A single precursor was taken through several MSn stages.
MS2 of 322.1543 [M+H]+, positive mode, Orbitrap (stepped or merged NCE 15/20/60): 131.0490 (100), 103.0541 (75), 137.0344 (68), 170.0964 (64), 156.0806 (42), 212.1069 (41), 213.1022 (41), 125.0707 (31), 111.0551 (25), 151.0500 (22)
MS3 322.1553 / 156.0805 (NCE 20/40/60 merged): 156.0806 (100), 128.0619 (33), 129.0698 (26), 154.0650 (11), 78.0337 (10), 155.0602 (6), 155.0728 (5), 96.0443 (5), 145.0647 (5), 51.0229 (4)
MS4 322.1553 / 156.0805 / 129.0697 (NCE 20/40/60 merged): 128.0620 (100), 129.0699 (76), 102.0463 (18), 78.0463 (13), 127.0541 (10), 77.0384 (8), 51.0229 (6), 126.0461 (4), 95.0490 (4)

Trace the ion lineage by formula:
C19H20N3O2+, minus C8H10N2O2 gives C11H10N+, minus CHN gives C10H9+
1. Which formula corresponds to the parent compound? C19H19N3O2
2. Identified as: N-(2-methoxypyridin-3-yl)-3-phenyl-3-(1H-pyrrol-1-yl)propanamide
3. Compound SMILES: COc1ncccc1NC(=O)CC(c1ccccc1)n1cccc1
